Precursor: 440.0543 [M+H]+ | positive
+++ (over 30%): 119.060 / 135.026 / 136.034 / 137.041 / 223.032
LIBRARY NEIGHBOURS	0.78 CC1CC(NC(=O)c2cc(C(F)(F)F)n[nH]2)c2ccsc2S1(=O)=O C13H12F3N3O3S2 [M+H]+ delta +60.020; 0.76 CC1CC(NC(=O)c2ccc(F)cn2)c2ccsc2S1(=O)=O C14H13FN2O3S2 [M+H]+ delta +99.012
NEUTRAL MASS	439.0472
FORMULA	C18H15F2N3O4S2
SMILES	CC1CC(NC(=O)c2ccc(-c3noc(C(F)F)n3)cc2)c2ccsc2S1(=O)=O
INSTRUMENT	Orbitrap ID-X
COLLISION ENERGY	NCE 60
